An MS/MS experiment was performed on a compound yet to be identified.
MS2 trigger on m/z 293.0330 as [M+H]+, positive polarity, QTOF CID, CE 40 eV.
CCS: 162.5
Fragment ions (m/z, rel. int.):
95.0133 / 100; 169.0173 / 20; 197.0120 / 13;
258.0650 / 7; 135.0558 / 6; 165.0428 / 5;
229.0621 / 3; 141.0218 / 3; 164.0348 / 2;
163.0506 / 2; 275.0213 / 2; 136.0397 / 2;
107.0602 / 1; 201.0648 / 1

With [M+H]+ as the ion type, we get M = 293.0330 - 1.0073 = 292.0257.
Mass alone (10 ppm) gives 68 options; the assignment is C13H9ClN2O4, error +2.2 ppm, RDBE 10.
How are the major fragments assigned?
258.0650 C13H10N2O4+, loss of a chlorine radical (Cl)
229.0621 C12H9N2O3+, loss of CHClO
197.0120 C8H6ClN2O2+, loss of C5H4O2
169.0173 C7H6ClN2O+, loss of C6H4O3
135.0558 C7H7N2O+, loss of C6H3ClO3
95.0133 C5H3O2+, loss of C8H7ClN2O2
Which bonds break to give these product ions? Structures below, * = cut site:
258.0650 *c1cc2c(cc1NC(=O)c1ccco1)OCC(=O)N2
197.0120 *Nc1cc2c(cc1Cl)NC(=O)CO2
95.0133 *C(=O)c1ccco1
These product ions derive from O=C1COc2cc(NC(=O)c3ccco3)c(Cl)cc2N1, molecular formula C13H9ClN2O4.
